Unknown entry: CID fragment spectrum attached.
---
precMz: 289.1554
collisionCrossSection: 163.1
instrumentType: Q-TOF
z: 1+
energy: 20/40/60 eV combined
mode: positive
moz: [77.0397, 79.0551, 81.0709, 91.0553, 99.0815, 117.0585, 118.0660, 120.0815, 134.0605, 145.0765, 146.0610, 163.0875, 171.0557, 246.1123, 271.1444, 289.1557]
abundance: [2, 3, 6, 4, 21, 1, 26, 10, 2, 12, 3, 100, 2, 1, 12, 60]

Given [M+H]+, one obtains M = 289.1554 - 1.0073 = 288.1481 Da.
Of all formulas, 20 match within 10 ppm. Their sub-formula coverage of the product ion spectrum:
C9H20N8OS +0.2 ppm, 85%
C7H22FN6O3P +2.2 ppm, 93%
C16H20N2O3 +2.5 ppm, 100%
C10H21N6O2P +6.1 ppm, 93%
C9H17FN8O2 +7.9 ppm, 93%
Fragment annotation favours C16H20N2O3, with a +2.5 ppm error and RDBE of 8.
With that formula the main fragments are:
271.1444 C16H19N2O2+, loss of water (H2O)
163.0875 C9H11N2O+, loss of C7H10O2
145.0765 C9H9N2+, loss of C7H12O3
118.0660 C8H8N+, loss of C8H13NO3
99.0815 C6H11O+, loss of C10H10N2O2
These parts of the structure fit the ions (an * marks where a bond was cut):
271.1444 *CCC(C)CC(*)C(=O)N1CCNC(=O)c2ccccc21
163.0875 *N1CCNC(=O)c2ccccc21
99.0815 *C1CC(C)CCO1
Taken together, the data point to CC1CCOC(C(=O)N2CCNC(=O)c3ccccc32)C1 (C16H20N2O3).
